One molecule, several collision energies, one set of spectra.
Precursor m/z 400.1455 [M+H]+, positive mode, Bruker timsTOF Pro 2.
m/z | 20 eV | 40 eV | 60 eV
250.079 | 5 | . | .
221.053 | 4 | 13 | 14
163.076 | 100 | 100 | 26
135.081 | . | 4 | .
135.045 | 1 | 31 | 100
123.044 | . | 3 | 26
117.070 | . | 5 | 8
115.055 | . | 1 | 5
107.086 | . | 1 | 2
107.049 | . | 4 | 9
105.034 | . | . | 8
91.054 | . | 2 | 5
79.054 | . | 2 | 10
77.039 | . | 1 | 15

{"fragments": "221.053 C11H7F2N2O+; 135.045 C8H7O2+; 123.044 C7H7O2+; 77.039 C6H5+", "formula": "C21H19F2N3O3", "smiles": "C(NC(=O)c1cc(C)n(-c2c(F)cccc2F)n1)c1ccc2c(c1)OCCCO2"}
